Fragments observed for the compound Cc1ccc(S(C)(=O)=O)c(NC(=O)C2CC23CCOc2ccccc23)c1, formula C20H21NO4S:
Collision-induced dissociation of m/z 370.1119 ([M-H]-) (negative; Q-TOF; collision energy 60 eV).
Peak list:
strong (>30%): 105.0579 121.0523 169.0205
medium (5-30%): 104.0493 106.0659 119.0510 130.0425 143.0508 156.0571 157.0649 169.0146 184.0436 197.0302
weak (<5%): 78.9838 115.0528 159.0823
